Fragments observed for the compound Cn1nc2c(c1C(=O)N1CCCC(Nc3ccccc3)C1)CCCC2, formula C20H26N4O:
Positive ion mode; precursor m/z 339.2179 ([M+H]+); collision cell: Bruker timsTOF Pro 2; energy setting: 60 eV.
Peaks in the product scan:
major | 163.0874 [C9H11N2O+]
moderate | 135.0559 [C7H7N2O+] 135.0923 [C8H11N2+] 106.0659 [C7H8N+] 94.0657 [C6H8N+] 149.1080 [C9H13N2+]
minor | 118.0658 [C8H8N+]
